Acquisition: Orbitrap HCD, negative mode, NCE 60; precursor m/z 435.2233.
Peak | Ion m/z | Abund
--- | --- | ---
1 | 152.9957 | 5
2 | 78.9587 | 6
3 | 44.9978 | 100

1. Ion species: [M+HCOO]-
2. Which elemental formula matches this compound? C19H34O8
3. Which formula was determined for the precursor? C20H35O10-
4. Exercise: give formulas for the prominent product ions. 44.9978 CHO2-
5. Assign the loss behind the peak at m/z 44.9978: C19H34O8
6. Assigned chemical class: Fatty Acyls / Fatty acyl glycosides
7. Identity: (3S,5R,6S,7E,9x)-7-Megastigmene-3,6,9-triol 9-glucoside
8. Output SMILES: CC(C=CC1(O)C(C)CC(O)CC1(C)C)OC1OC(CO)C(O)C(O)C1O
9. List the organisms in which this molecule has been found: Sedum sarmentosum, Alangium premnifolium, Breynia vitis-idaea, among others
